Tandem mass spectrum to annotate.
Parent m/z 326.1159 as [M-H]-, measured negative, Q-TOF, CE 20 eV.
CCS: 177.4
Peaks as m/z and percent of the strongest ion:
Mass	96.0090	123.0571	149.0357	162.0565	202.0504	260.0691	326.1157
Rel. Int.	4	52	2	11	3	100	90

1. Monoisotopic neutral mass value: 327.1219
2. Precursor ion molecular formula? C17H16N3O4-
3. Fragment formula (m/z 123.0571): C6H7N2O-
4. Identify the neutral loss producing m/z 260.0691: C5H6
5. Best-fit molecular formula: C17H17N3O4
6. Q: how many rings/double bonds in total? 11
7. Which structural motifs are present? amide, imide, pyridine
8. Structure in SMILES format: Cc1ccc(O)c(NC(=O)CN2C(=O)C3C4C=CC(C4)C3C2=O)n1
